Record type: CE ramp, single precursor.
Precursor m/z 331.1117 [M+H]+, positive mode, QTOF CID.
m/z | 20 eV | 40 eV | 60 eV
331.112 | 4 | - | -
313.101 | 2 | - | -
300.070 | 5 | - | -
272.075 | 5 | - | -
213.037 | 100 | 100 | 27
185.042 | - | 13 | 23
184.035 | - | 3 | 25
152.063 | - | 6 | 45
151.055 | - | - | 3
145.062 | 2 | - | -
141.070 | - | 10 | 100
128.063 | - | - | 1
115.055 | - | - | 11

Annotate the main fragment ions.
213.037 C13H9OS+; 185.042 C12H9S+; 184.035 C12H8S+
Chemical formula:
C17H18N2O3S
Translate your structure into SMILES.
CNC(=O)C(O)CNC(=O)c1cc2c(s1)-c1ccccc1CC2
